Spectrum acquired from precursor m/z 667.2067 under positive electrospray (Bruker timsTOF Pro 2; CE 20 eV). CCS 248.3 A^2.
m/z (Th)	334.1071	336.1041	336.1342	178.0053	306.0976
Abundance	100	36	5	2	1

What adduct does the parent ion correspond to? [2M+H]+
Molecular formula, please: C15H16ClN5O2
Which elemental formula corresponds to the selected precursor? C30H33Cl2N10O4+
Which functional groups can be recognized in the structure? amide; lactam; benzene ring; aryl chloride
What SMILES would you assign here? CC1NC(=O)CCC1NC(=O)c1cn(-c2ccccc2Cl)nn1
